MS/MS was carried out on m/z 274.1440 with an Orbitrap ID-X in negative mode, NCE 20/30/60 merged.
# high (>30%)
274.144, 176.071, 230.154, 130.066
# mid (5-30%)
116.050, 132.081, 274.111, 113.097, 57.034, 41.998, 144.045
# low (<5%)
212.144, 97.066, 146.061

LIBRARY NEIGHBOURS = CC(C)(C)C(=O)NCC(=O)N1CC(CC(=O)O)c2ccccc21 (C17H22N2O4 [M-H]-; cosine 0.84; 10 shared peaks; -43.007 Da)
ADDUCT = [M-H]-
NEUTRAL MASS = 275.1521
CANDIDATE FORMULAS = C11H22ClN5O (0.0 ppm), C10H22N5O2P (+0.6 ppm), C16H21NO3 (-3.2 ppm); 6 CHNOPSFCl formulas within 5 ppm
FORMULA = C16H21NO3
PRECURSOR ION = C16H20NO3-
GROUPS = carboxylic acid, amide, benzene ring
SMILES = CC(C)(C)CC(=O)N1CC(CC(=O)O)c2ccccc21
